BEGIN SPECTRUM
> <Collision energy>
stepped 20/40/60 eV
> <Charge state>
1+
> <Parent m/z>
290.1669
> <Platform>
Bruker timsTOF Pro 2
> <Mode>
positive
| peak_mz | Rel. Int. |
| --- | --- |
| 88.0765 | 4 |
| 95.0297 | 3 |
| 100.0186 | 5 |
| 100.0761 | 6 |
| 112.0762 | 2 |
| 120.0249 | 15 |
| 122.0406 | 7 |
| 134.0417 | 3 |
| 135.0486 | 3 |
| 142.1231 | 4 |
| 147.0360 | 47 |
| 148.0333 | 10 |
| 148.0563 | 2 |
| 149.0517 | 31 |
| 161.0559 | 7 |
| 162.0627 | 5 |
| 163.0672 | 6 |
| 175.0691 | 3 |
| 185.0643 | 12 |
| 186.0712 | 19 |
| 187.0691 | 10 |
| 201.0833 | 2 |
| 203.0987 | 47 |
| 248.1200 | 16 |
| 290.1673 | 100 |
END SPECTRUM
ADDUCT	[M+H]+
FORMULA	C16H20FN3O
GROUPS	tertiary amine, aniline nitrogen, nitrile, benzene ring, morpholine, pyrrolidine, aryl fluoride
SMILES	CC1CN(c2ccc(F)cc2C#N)CC1N1CCOCC1
